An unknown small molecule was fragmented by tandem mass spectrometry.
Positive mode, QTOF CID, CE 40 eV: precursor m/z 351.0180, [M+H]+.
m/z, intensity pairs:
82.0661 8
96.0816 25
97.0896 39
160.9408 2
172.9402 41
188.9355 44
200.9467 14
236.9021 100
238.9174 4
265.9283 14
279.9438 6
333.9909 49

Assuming [M+H]+, subtracting the adduct gives 351.0180 - 1.0073 = 350.0107 Da for the neutral.
The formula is C12H16BrFN2O2S (+2.1 ppm, RDBE 5).
Main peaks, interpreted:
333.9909 C12H14BrFNO2S+, loss of ammonia (H3N)
279.9438 C8H8BrFNO2S+, loss of C4H9N
265.9283 C7H6BrFNO2S+, loss of C5H11N
238.9174 C6H5BrFO2S+, loss of C6H12N2
236.9021 C6H3BrFO2S+, loss of C6H14N2
172.9402 C6H3BrF+, loss of C6H14N2O2S
97.0896 C6H11N+, loss of C6H6BrFNO2S
96.0816 C6H10N+, loss of C6H7BrFNO2S
82.0661 C5H8N+, loss of C7H9BrFNO2S
Substructure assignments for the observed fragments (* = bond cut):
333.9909 *CC1CCN(S(=O)(=O)c2c(F)cccc2Br)CC1
238.9174 *S(=O)(=O)c1c(F)cccc1Br
236.9021 *S(=O)(=O)c1c(F)cccc1Br
172.9402 *c1c(F)cccc1Br
The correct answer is 1-[1-(2-bromo-6-fluorobenzenesulfonyl)piperidin-4-yl]methanamine, C12H16BrFN2O2S, SMILES NCC1CCN(S(=O)(=O)c2c(F)cccc2Br)CC1.
